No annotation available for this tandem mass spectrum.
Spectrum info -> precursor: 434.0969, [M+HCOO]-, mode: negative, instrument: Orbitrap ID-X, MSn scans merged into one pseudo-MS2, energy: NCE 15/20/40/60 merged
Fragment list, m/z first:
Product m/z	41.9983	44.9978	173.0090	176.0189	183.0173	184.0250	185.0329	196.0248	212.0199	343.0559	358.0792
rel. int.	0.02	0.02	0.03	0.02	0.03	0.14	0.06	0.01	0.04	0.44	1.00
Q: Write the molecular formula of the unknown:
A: C19H14F3N3O3
Q: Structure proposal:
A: CN1C(=O)N(c2ccc(C#N)c(C(F)(F)F)c2)C(=O)C1(CO)c1ccccc1
